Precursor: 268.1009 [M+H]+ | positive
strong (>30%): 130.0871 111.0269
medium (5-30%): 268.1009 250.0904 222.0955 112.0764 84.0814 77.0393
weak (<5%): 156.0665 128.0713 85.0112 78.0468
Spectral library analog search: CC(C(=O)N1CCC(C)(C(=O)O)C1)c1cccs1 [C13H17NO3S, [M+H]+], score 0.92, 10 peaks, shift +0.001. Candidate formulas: C8H12F3N5O2 (-2.6 ppm), C13H17NO3S (+2.7 ppm), C7H18N5O2PS (+6.5 ppm); 17 CHNOPSFCl formulas within 10 ppm. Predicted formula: C13H17NO3S. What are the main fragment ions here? 130.0871 C6H12NO2+; 112.0764 C6H10NO+; 111.0269 C6H7S+. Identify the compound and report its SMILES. CC(C(=O)N1CCCC(C(=O)O)C1)c1cccs1. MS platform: Bruker timsTOF Pro 2. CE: 20/40/60 eV combined. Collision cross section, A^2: 154.8.
